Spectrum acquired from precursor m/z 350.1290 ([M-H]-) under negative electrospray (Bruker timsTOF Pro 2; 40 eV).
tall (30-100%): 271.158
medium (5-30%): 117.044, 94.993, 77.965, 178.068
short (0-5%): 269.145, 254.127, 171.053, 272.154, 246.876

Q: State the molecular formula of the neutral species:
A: C15H21N5O3S
Q: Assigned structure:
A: N#Cc1cccc(NC(=O)CCN2CCC(NS(N)(=O)=O)CC2)c1
